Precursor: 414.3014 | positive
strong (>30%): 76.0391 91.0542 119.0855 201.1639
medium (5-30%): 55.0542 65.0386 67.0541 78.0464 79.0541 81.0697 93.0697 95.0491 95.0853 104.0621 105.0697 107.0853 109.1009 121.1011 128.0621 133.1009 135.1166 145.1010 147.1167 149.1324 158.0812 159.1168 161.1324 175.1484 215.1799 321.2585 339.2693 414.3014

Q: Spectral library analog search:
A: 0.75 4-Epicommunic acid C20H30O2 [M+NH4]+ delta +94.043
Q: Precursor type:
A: [M+H-2H2O]+
Q: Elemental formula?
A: C26H43NO5
Q: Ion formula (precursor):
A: C26H40NO3+
Q: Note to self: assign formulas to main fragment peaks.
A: 201.1639 C15H21+; 119.0855 C9H11+; 107.0853 C8H11+; 95.0853 C7H11+; 91.0542 C7H7+; 81.0697 C6H9+; 76.0391 C2H6NO2+; 55.0542 C4H7+
Q: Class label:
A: Steroids and steroid derivatives / Bile acids, alcohols and derivatives
Q: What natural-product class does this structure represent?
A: Terpenoids; Steroids
Q: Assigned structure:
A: CC(CCC(=O)NCC(=O)O)C1CCC2C3C(O)CC4CC(O)CCC4(C)C3CCC12C
Q: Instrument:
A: Orbitrap ID-X, MSn scans merged into one pseudo-MS2
Q: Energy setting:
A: stepped or merged NCE 20/30/40/60
